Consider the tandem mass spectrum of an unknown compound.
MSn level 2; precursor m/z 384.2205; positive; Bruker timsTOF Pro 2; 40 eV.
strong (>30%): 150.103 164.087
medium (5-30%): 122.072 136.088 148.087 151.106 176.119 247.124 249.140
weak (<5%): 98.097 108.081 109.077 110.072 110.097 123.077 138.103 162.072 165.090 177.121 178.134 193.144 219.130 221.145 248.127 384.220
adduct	[M+H]+
fragments	247.124 C14H16FN2O+; 176.119 C10H14N3+; 164.087 C10H11FN+; 150.103 C8H12N3+; 122.072 C6H8N3+
formula	C21H26FN5O
smiles	c1cc(C)nnc1N1CCCN(C2CCCN(c3ccccc3F)C2=O)CC1
name	1-(2-fluorophenyl)-3-[4-(6-methylpyridazin-3-yl)-1,4-diazepan-1-yl]piperidin-2-one
